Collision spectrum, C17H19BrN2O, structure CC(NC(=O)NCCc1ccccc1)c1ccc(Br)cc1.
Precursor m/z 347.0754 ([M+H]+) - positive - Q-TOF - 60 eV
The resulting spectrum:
large, 30-100%: 104.0625, 105.0700. medium, 5-30%: 77.0391, 78.0467, 79.0547, 103.0547. small, 0-5%: 182.9808.
